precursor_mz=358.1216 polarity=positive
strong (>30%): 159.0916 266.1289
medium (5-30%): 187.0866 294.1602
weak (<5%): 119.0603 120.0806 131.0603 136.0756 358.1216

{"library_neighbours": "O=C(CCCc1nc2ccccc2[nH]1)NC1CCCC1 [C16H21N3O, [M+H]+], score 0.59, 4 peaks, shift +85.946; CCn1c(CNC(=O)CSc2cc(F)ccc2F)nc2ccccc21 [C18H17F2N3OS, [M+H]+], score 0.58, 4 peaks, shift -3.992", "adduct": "[M+H]+", "neutral_mass": "357.1147", "candidate_formulas": "C18H19N3O3S (-1.1 ppm), C12H20N7O2PS (+1.8 ppm), C11H19N9OS2 (-3.0 ppm); 44 CHNOPSFCl formulas within 5 ppm", "formula": "C18H19N3O3S", "fragments": "294.1602 C18H20N3O+, 266.1289 C16H16N3O+, 187.0866 C11H11N2O+, 159.0916 C10H11N2+, 120.0806 C8H10N+", "groups": "amide; aniline nitrogen; sulfonamide; benzene ring", "smiles": "CN(C(=O)CN1c2ccccc2N(C2CC2)S1(=O)=O)c1ccccc1", "name": "2-(3-cyclopropyl-2,2-dioxo-1,3-dihydro-2lambda6,1,3-benzothiadiazol-1-yl)-N-methyl-N-phenylacetamide", "instrument": "Orbitrap ID-X", "collision_energy": "20% (normalized)"}
